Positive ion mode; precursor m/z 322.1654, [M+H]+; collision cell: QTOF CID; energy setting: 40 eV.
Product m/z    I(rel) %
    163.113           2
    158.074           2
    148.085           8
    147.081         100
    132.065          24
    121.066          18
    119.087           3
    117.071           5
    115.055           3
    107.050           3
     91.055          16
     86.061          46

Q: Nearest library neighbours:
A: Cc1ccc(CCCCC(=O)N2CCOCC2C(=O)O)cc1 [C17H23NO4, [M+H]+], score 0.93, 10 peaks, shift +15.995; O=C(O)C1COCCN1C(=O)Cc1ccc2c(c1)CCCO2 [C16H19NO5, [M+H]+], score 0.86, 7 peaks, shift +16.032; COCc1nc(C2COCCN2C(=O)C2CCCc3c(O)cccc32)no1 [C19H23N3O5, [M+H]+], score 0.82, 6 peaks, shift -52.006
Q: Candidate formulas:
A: C13H19F4N5 (+1.4 ppm), C17H23NO5 (+1.6 ppm), C14H24FNO6 (-2.0 ppm), C13H19N7O3 (+9.9 ppm); 28 CHNOPSFCl formulas within 10 ppm
Q: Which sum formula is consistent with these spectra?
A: C17H23NO5
Q: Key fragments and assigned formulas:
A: 147.081 C10H11O+; 132.065 C5H10NO3+; 121.066 C8H9O+; 119.087 C9H11+; 117.071 C9H9+; 115.055 C9H7+; 91.055 C7H7+; 86.061 C4H8NO+
Q: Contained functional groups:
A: carboxylic acid; amide; methoxy; benzene ring; morpholine
Q: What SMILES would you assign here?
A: COc1ccc(CCCCC(=O)N2CCOCC2C(=O)O)cc1
